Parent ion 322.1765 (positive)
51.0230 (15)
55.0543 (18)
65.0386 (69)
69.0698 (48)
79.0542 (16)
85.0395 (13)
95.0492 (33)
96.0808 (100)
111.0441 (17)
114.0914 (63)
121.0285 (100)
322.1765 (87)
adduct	[M+H]+
neutral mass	321.1689
formula	C16H23N3O4
fragments	121.0285 C7H5O2+; 96.0808 C6H10N+; 65.0386 C5H5+
name	gabexate
smiles	CCOC(=O)c1ccc(OC(=O)CCCCCN=C(N)N)cc1
instrument	Orbitrap ID-X, MSn scans merged into one pseudo-MS2
collision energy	NCE 20/40/45/60 merged
